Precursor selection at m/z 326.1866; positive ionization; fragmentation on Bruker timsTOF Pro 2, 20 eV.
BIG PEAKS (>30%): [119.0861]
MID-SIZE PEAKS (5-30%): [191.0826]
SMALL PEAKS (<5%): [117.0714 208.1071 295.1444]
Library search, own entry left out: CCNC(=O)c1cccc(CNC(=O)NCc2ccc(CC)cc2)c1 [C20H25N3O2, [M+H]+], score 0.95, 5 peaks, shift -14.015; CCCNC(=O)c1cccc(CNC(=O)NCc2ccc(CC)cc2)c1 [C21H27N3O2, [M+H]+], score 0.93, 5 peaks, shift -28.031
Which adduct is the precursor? [M+H]+
What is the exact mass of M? 325.1790
Possible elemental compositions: C19H23N3O2 (+0.9 ppm), C18H28ClNO2 (-4.7 ppm), C7H20F5N9 (+9.7 ppm); 28 CHNOPSFCl formulas within 10 ppm
Give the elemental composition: C19H23N3O2
2D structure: CCc1ccc(CNC(=O)NCc2cccc(C(=O)NC)c2)cc1
